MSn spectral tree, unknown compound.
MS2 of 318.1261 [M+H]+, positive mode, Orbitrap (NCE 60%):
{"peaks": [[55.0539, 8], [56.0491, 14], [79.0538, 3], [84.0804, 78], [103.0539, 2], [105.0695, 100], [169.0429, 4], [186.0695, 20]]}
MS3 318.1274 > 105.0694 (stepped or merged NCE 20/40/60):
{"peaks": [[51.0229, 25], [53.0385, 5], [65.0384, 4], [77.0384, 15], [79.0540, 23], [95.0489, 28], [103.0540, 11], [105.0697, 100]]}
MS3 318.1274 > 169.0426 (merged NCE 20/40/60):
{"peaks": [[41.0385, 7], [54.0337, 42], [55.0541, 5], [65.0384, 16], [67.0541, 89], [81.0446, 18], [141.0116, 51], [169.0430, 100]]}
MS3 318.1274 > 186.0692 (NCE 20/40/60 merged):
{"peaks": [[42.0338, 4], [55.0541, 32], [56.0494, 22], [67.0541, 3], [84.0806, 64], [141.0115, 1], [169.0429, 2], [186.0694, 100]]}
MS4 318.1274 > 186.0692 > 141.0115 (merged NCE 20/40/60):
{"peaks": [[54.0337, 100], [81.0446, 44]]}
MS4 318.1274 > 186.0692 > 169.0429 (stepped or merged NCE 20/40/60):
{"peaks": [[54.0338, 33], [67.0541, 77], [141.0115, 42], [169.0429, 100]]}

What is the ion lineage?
C16H20N3O2S+ -(C8H11N3O2S)-> C8H9+
C16H20N3O2S+ -(C9H11NO)-> C7H9N2OS+
C16H20N3O2S+ -(C9H8O)-> C7H12N3OS+ -(C2H7N)-> C5H5N2OS+
C16H20N3O2S+ -(C9H8O)-> C7H12N3OS+ -(H3N)-> C7H9N2OS+
Formula: C16H19N3O2S
Smiles: Cc1cccc(CC(=O)N2CCC(Oc3nncs3)CC2)c1
